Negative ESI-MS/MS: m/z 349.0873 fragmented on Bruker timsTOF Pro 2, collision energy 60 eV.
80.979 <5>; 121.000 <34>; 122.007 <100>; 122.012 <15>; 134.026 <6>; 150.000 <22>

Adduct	[M-H]-
Candidate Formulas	C22H16F2S (+1.4 ppm), C15H24FO2PS2 (+1.8 ppm), C16H18N2O5S (+2.7 ppm), C12H18N2O10 (-4.5 ppm); 113 CHNOPSFCl formulas within 10 ppm
Formula	C16H18N2O5S
Smiles	O=C(O)CCN(CC1CCCO1)C(=O)c1ncoc1-c1cccs1
Name	3-{N-[(oxolan-2-yl)methyl]-1-[5-(thiophen-2-yl)-1,3-oxazol-4-yl]formamido}propanoic acid
